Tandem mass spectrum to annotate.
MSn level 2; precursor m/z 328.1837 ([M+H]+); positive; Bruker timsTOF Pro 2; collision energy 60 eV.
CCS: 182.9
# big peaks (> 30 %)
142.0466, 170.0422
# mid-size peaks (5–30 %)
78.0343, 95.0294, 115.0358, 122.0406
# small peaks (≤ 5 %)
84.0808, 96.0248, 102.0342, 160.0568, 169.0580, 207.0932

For [M+H]+ the neutral molecule weighs 328.1837 - 1.0073 = 327.1764.
10 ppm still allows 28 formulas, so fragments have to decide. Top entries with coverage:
C11H29N5O2S2 +0.5 ppm, 82%
C11H21N9O3 -1.0 ppm, 84%
C16H23F2N3O2 +1.8 ppm, 100%
C10H25N5O7 +3.1 ppm, 69%
C16H26FN3OS -5.0 ppm, 94%
Anyone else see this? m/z 169.0580 fits C8H7F2N2+ from C16H23F2N3O2 but nothing from C16H26FN3OS.
Chosen: C16H23F2N3O2. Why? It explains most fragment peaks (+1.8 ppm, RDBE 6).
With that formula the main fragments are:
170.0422 C8H6F2NO+, loss of C8H18N2O
142.0466 C7H6F2N+, loss of C9H18N2O2
78.0343 C5H4N+, loss of C11H20F2N2O2
The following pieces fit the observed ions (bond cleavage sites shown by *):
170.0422 *C(=O)c1ccc(C(C)(F)F)nc1
142.0466 *c1ccc(C(C)(F)F)nc1
78.0343 *c1ccc(*)nc1
The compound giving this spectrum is 2-[(2R,6S)-4-[6-(1,1-difluoroethyl)pyridine-3-carbonyl]-2,6-dimethylpiperazin-1-yl]ethan-1-ol, C16H23F2N3O2, SMILES CC1CN(C(=O)c2ccc(C(C)(F)F)nc2)CC(C)N1CCO.
